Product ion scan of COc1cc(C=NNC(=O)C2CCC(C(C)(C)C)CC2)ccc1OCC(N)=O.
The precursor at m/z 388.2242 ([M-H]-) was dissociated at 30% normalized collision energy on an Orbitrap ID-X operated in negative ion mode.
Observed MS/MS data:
MZ=133.016|INT=10
MZ=148.039|INT=100 (C8H6NO2-)
MZ=191.045|INT=5 (C9H7N2O3-)
MZ=273.122|INT=2 (C15H17N2O3-)
MZ=315.193|INT=5 (C18H25N3O2-)
MZ=330.193|INT=46 (C19H26N2O3-)
MZ=331.200|INT=6 (C19H27N2O3-)
MZ=388.222|INT=9 (C21H30N3O4-)
